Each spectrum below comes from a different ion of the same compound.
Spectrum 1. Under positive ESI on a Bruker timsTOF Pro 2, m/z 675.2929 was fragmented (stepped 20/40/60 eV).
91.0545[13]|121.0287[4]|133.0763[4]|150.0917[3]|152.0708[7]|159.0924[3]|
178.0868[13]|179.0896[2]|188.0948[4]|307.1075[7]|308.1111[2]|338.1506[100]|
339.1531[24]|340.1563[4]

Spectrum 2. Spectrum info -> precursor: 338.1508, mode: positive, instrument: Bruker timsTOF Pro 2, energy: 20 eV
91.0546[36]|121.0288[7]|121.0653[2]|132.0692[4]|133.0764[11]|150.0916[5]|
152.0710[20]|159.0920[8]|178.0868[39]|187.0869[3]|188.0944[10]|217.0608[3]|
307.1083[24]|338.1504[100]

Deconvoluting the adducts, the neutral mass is 337.1428 from 675.2929 as [2M+H]+, 337.1435 from 338.1508 as [M+H]+.
{"formula": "C19H19N3O3", "fragments": "from the [M+H]+ precursor, 307.1083 C18H15N2O3+, 178.0868 C10H12NO2+, 152.0710 C8H10NO2+, 133.0764 C8H9N2+, 91.0546 C7H7+", "smiles": "CNC(=O)c1ccc(OC(C)c2nc(Cc3ccccc3)no2)cc1"}
